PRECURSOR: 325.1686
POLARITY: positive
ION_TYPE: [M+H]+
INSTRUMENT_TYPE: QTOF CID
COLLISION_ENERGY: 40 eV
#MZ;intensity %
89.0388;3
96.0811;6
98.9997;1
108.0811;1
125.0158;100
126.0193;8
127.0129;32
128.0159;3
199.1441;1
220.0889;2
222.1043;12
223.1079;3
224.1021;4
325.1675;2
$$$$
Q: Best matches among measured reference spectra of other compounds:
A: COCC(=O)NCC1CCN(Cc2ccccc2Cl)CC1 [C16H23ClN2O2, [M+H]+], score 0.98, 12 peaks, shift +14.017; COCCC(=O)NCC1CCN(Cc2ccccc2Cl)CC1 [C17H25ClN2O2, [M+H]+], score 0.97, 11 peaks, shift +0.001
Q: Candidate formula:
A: C17H25ClN2O2
Q: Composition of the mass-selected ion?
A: C17H26ClN2O2+
Q: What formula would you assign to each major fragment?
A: 222.1043 C13H17ClN+, 125.0158 C7H6Cl+, 96.0811 C6H10N+
Q: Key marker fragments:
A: 125.0158 = chlorobenzyl
Q: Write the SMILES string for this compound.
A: CCOCC(=O)NCC1CCN(Cc2ccccc2Cl)CC1
